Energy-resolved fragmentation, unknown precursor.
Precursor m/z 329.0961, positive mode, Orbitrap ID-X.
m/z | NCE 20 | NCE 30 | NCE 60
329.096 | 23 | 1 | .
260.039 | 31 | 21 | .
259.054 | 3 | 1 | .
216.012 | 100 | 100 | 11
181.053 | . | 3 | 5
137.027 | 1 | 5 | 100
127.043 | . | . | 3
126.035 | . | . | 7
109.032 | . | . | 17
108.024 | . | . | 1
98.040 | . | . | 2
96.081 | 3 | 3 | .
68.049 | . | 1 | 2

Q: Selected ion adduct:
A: [M+H]+
Q: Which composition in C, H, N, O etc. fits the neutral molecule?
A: C14H17FN2O4S
Q: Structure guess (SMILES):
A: CS(=O)(=O)Nc1cc(C(=O)N2CCOCC23CC3)ccc1F
